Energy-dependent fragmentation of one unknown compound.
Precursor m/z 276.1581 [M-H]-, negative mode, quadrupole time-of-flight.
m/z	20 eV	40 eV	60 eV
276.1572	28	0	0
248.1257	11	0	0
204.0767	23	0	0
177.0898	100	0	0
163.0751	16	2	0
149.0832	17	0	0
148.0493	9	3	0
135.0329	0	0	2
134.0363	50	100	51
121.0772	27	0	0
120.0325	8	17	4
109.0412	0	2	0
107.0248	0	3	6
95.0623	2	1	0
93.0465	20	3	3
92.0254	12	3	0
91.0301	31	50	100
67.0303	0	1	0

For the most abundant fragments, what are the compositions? 248.1257 C10H14N7O-; 204.0767 C8H8N6O-; 177.0898 C7H9N6-; 163.0751 C6H7N6-; 121.0772 C7H9N2-; 120.0325 C4H2N5-. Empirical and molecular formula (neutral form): C12H19N7O. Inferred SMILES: CCN(CC(=O)NC(C)(C)C)c1ccc2nnnn2n1.
